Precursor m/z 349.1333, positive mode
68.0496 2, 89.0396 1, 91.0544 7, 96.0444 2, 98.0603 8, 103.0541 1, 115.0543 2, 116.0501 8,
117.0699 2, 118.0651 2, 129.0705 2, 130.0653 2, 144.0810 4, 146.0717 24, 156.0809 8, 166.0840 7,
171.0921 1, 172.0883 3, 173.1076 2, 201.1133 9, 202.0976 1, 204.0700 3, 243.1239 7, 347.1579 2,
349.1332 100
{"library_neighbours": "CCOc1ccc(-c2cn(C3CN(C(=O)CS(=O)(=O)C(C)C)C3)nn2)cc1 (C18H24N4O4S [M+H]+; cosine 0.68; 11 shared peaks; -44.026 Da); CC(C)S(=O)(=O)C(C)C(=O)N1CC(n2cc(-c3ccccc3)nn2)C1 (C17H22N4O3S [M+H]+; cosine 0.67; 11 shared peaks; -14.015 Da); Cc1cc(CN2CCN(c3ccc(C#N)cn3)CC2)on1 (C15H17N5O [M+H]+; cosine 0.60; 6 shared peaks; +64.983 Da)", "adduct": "[M+H]+", "neutral_mass": "348.1256", "candidate_formulas": "C14H14F2N8O (+0.5 ppm), C16H20N4O3S (+1.2 ppm), C13H18F6N2O2 (-3.5 ppm), C15H22ClF5O (-5.5 ppm); 86 CHNOPSFCl formulas within 10 ppm", "formula": "C16H20N4O3S", "fragments": "243.1239 C13H15N4O+, 201.1133 C11H13N4+, 172.0883 C10H10N3+, 146.0717 C8H8N3+, 98.0603 C5H8NO+", "smiles": "CC(C)S(=O)(=O)CC(=O)N1CC(n2cc(-c3ccccc3)nn2)C1", "instrument": "Bruker timsTOF Pro 2", "collision_energy": "20/40/60 eV combined", "ccs": "180.7"}
